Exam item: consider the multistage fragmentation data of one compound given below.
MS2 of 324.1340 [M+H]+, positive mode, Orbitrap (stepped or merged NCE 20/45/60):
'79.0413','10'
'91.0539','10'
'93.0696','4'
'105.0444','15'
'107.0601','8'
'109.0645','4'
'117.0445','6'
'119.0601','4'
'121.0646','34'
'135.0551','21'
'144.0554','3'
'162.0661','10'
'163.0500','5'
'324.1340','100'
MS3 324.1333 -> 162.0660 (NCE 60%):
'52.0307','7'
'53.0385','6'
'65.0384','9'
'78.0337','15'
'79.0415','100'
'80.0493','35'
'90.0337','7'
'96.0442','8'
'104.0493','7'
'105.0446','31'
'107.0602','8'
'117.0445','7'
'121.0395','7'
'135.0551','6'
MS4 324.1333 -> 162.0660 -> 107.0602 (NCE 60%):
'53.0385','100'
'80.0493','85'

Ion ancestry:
C18H18N3O3+ -(C10H10O2)-> C8H8N3O+ -(C2HNO)-> C6H7N2+
Q: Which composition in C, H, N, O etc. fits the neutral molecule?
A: C18H17N3O3
Q: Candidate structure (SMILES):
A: COc1ccccc1CCC(=O)Nc1cc(-c2cccnc2)no1
Q: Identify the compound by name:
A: 3-(2-METHOXYPHENYL)-N-[3-(PYRIDIN-3-YL)-1,2-OXAZOL-5-YL]PROPANAMIDE
